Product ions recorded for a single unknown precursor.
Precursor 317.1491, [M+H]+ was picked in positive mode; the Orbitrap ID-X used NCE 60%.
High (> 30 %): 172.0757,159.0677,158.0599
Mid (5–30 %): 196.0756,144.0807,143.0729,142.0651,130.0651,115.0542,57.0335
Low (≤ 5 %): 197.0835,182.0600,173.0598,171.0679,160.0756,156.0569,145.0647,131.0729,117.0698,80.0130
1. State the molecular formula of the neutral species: C17H20N2O4
2. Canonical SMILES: COC(=O)COc1ccc(NC(=O)C(C)CN)c2ccccc12
